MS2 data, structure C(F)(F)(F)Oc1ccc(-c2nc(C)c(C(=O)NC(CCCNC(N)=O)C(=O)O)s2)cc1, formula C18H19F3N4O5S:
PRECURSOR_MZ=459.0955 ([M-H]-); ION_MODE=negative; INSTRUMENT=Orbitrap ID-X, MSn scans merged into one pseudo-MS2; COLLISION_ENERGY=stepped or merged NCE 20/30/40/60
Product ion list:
41.998 ; intensité 15 <CNO-> / 70.996 ; intensité 100
83.061 ; intensité 4 <C4H7N2-> / 114.056 ; intensité 7 <C5H8NO2->
139.051 ; intensité 12 <C6H7N2O2-> / 157.061 ; intensité 10
258.019 ; intensité 22 / 372.098 ; intensité 2
416.088 ; intensité 7 <C17H17F3N3O4S->
